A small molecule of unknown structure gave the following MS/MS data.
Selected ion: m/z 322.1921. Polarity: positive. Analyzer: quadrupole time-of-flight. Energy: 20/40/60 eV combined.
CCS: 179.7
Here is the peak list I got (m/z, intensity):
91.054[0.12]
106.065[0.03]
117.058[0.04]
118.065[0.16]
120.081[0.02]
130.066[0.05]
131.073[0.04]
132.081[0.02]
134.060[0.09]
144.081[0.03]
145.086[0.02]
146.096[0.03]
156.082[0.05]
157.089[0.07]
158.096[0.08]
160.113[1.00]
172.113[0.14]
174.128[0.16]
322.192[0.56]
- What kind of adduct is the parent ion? [M+H]+
- Formula: C20H23N3O
- SMILES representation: NC(=O)c1cccc(CN2Cc3ccccc3N3CCCC3C2)c1
- Which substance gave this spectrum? 3-{[(6R)-2,8-diazatricyclo[8.4.0.0,2,6]tetradeca-1(14),10,12-trien-8-yl]methyl}benzamide
